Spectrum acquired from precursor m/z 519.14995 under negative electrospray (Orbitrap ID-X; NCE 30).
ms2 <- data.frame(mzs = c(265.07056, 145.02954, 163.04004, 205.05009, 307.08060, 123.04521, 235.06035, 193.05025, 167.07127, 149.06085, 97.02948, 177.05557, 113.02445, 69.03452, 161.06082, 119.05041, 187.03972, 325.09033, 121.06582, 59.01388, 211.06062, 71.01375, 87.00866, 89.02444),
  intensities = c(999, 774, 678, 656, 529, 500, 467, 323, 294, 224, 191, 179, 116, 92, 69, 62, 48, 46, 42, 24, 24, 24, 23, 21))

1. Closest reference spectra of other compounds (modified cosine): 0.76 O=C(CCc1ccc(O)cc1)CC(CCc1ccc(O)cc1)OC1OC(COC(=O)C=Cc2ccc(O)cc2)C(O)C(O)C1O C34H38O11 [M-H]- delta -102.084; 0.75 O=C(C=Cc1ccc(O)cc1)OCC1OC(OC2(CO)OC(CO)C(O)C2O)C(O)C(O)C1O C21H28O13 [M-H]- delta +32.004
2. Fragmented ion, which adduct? [M-H]-
3. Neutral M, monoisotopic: 520.1581
4. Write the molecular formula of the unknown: C25H28O12
5. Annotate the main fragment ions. 265.07056 C13H13O6-, 235.06035 C12H11O5-, 205.05009 C11H9O4-, 193.05025 C10H9O4-, 167.07127 C9H11O3-, 163.04004 C9H7O3-, 145.02954 C9H5O2-, 123.04521 C7H7O2-
6. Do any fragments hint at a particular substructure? 163.04004 = coumarate, 113.02445 = hexuronic-acid or hexose ring fragment
7. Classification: Phenylpropanoids and polyketides > Cinnamic acids and derivatives > Hydroxycinnamic acids and derivatives
8. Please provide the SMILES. C=C1C(O)CC2C(C(=O)O)=COC(OC3OC(COC(=O)C=Cc4ccc(O)cc4)C(O)C(O)C3O)C12
